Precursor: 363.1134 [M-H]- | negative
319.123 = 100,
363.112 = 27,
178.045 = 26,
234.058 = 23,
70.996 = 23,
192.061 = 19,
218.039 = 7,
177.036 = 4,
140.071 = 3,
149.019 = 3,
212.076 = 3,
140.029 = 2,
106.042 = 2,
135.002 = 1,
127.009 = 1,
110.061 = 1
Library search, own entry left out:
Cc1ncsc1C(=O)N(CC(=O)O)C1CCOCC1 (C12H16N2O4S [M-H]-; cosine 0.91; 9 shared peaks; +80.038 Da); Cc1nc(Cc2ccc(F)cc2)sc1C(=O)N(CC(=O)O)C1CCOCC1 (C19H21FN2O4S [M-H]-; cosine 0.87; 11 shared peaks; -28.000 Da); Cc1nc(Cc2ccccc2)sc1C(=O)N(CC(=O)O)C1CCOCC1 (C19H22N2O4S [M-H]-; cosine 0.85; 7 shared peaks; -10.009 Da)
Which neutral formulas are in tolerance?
C16H20N4O4S (+0.4 ppm), C17H13FN8O (+2.9 ppm), C15H23Cl2FN4O (-7.2 ppm), C10H20ClF3N6O3 (-8.4 ppm); 108 CHNOPSFCl formulas within 10 ppm
Deduce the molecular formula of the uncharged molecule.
C16H20N4O4S
Formula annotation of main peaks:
319.123 C15H19N4O2S-, 218.039 C10H8N3OS-, 178.045 C8H8N3S-
Structure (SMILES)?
Cc1nc(-c2cnn(C)c2)sc1C(=O)N(CC(=O)O)C1CCOCC1
Which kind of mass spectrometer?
Bruker timsTOF Pro 2
Which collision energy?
20/40/60 eV combined
Collision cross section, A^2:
197.0
